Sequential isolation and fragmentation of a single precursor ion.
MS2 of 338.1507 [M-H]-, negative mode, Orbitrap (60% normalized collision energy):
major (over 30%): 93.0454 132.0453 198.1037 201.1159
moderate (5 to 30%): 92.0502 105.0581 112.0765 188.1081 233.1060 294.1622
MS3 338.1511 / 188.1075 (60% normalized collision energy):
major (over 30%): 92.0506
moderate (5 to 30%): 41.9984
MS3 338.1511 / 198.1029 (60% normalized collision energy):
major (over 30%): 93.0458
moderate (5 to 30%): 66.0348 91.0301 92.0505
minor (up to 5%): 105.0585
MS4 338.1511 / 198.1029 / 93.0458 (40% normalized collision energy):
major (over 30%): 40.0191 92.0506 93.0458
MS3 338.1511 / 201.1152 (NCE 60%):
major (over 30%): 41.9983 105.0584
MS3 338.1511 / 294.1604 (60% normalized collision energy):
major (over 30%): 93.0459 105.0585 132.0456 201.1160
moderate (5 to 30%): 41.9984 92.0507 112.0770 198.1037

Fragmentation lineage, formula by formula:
C19H20N3O3-, minus C7H6N2O2 gives C12H14NO-
C19H20N3O3-, minus C7H8O3 gives C12H12N3-, minus C7H7N gives C5H5N2-
C19H20N3O3-, minus C6H5N2O2 gives C13H15NO-
C19H20N3O3-, minus CO2 gives C18H20N3O-
FORMULA	C19H21N3O3
SMILES	O=C(O)c1cccc(NCc2cccc(NC(=O)C3CCCC3)c2)n1
